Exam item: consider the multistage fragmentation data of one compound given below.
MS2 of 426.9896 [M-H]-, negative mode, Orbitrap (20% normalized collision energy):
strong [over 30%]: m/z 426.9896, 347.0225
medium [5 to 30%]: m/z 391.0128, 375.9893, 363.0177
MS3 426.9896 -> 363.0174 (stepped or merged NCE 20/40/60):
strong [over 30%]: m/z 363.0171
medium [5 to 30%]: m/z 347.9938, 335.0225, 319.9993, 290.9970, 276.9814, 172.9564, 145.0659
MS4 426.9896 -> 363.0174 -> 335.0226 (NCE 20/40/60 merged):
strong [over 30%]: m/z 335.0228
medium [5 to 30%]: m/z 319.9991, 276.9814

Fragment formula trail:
C19H14Cl3O5- -(CHClO)-> C18H13Cl2O4- -(CO)-> C17H13Cl2O3-
Top-ranked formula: C19H15Cl3O5. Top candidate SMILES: CC=C(C)c1c(Cl)c(O)c(C)c2c1Oc1c(Cl)c(O)c(Cl)c(C)c1C(=O)O2. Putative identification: Ustin. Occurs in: Aspergillus nidulans, Aspergillus unguis.
